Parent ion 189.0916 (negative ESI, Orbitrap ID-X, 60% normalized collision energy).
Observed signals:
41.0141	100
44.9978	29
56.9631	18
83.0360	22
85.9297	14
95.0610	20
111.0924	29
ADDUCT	[M+Cl]-
FORMULA	C7H14N4
NAME	Guancydine
SMILES	CCC(C)(C)N=C(N)NC#N
